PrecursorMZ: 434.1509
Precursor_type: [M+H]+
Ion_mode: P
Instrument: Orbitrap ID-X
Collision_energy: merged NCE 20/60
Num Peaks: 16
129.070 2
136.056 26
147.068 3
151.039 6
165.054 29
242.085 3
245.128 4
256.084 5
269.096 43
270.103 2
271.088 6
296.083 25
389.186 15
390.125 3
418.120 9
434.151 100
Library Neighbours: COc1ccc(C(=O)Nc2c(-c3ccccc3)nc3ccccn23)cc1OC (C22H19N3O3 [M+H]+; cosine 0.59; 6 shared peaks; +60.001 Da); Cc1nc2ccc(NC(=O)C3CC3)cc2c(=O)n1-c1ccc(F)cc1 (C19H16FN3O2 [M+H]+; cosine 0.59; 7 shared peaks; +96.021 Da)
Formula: C24H20FN3O4
Fragments: 418.120 C23H17FN3O4+; 296.083 C16H11FN3O2+; 165.054 C9H9O3+; 151.039 C8H7O3+
Groups: amide, methoxy, benzene ring, pyrimidine, aryl fluoride
Smiles: COc1ccc(C(=O)Nc2ccc3nc(C)n(-c4ccc(F)cc4)c(=O)c3c2)c(OC)c1
